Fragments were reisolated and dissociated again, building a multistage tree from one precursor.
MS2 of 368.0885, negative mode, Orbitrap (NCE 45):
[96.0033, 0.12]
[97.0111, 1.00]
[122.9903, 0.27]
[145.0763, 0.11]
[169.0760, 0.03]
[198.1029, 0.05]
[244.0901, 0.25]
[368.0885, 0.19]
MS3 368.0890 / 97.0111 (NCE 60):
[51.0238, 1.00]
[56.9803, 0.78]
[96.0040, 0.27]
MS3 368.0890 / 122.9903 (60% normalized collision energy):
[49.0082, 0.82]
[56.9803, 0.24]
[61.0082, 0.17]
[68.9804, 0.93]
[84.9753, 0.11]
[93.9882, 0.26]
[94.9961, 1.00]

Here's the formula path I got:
C19H18N3OS2-, minus C14H13N3OS gives C5H5S-
C19H18N3OS2-, minus C13H15N3S gives C6H3OS-
Question: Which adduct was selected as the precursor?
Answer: [M-H]-
Question: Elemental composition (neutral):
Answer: C19H19N3OS2
Question: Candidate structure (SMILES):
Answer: Cc1cccc(-n2nc3c(c2NC(=O)Cc2cccs2)CSC3)c1C
